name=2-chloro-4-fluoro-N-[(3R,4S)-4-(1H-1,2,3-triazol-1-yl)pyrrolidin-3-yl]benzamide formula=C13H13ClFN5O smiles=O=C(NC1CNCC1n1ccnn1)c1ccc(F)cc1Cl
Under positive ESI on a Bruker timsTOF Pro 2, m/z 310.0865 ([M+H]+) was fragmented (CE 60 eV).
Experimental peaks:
strong (above 30% of base peak) at m/z 128.991; 156.989.
medium (5-30%) at m/z 108.984; 68.050; 143.006.
weak (below 5%) at m/z 74.016; 83.061; 93.014; 94.022.
